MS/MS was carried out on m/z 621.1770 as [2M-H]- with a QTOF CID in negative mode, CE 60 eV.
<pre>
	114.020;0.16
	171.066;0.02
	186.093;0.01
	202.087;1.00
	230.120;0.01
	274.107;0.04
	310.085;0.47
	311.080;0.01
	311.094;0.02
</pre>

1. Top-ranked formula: C15H18ClNO4
2. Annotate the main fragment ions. 310.085 C15H17ClNO4-; 202.087 C12H12NO2-; 114.020 C4H4NO3-
3. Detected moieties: carboxylic acid; amide; benzene ring; aryl chloride
4. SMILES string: CC(NC(=O)C1(c2ccccc2Cl)CCOCC1)C(=O)O
